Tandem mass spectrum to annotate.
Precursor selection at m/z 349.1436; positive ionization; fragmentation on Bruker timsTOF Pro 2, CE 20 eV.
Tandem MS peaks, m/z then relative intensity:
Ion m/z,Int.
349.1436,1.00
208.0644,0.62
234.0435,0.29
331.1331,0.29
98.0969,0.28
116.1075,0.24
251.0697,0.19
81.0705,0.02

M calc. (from [M+H]+): 349.1436 - 1.0073 = 348.1363 Da
formula_candidates=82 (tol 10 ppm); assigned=C17H21ClN4O2; error=+2.9 ppm; rdbe=9
Interpreting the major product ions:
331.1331 C17H20ClN4O+, loss of water (H2O)
251.0697 C11H12ClN4O+, loss of C6H10O
234.0435 C11H9ClN3O+, loss of C6H13NO
208.0644 C10H11ClN3+, loss of C7H11NO2
116.1075 C6H14NO+, loss of C11H8ClN3O
98.0969 C6H12N+, loss of C11H10ClN3O2
Bond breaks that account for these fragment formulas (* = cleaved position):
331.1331 *C1CCCCC1NC(=O)Nc1nn(-c2ccc(Cl)cc2)cc1C
251.0697 *NC(=O)Nc1nn(-c2ccc(Cl)cc2)cc1C
234.0435 *C(=O)Nc1nn(-c2ccc(Cl)cc2)cc1C
208.0644 *Nc1nn(-c2ccc(Cl)cc2)cc1C
What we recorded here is 3-[1-(4-chlorophenyl)-4-methyl-1H-pyrazol-3-yl]-1-(2-hydroxycyclohexyl)urea, with formula C17H21ClN4O2 and SMILES Cc1cn(-c2ccc(Cl)cc2)nc1NC(=O)NC1CCCCC1O.
Note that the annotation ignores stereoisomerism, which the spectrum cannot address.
